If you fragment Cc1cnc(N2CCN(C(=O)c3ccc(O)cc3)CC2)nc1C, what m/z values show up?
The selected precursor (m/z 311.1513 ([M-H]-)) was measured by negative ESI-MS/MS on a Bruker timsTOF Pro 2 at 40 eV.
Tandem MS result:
311.1518 / 100 <C17H19N4O2->, 191.1302 / 25 <C10H15N4->, 162.0557 / 25 <C9H8NO2->, 148.0876 / 13 <C8H10N3->, 132.0451 / 20 <C8H6NO->, 122.0718 / 23 <C6H8N3->, 93.0349 / 25 <C6H5O->, 92.0274 / 27
Collision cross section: 188.0
